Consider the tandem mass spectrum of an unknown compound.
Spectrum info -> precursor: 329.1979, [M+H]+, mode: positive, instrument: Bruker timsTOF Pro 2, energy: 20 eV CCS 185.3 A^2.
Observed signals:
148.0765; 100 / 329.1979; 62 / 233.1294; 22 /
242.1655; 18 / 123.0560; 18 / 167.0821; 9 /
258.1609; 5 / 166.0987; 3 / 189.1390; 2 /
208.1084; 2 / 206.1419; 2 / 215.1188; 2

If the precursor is [M+H]+, then M = 329.1979 - 1.0073 = 328.1906 Da.
Mass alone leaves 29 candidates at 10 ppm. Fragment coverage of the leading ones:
C18H24N4O2 +2.1 ppm, 100%
C13H25ClN8 +4.7 ppm, 90%
C11H21FN10O +6.8 ppm, 100%
Result: C18H24N4O2 (+2.1 ppm, RDBE 9). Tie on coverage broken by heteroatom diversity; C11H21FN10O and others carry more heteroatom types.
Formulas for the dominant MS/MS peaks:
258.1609 C15H20N3O+, loss of C3H5NO
242.1655 C15H20N3+, loss of C3H5NO2
233.1294 C13H17N2O2+, loss of C5H8N2
148.0765 C9H10NO+, loss of C9H15N3O
123.0560 C6H7N2O+, loss of C12H18N2O
Confirmed: CCn1cc(C2CN(C(=O)c3ccc(N(C)C)cc3)CCO2)cn1 (C18H24N4O2).
